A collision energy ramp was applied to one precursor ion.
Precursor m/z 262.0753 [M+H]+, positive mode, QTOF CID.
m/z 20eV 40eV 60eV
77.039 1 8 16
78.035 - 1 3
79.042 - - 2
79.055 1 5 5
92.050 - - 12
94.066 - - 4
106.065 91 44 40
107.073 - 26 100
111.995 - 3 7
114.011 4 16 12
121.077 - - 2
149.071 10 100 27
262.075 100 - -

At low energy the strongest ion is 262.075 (C13H13ClN3O+), but at high energy 107.073 (C7H9N+) outgrows it.
- Fragment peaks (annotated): 149.071 C8H9N2O+; 114.011 C5H5ClN+; 107.073 C7H9N+; 106.065 C7H8N+; 92.050 C6H6N+; 77.039 C6H5+
- What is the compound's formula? C13H12ClN3O
- Suggested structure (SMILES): Cc1ccc(CNC(=O)c2cc(Cl)ccn2)cn1
- Name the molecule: 4-chloro-N-[(6-methylpyridin-3-yl)methyl]pyridine-2-carboxamide
